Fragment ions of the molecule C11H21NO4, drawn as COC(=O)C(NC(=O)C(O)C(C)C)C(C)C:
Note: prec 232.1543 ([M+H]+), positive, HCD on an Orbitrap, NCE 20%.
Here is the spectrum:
72.0807; 100 (C4H10N+)
73.0649; 3 (C4H9O+)
132.1021; 66 (C6H14NO2+)
172.1337; 90 (C9H18NO2+)
200.1287; 5 (C10H18NO3+)
232.1553; 3 (C11H22NO4+)
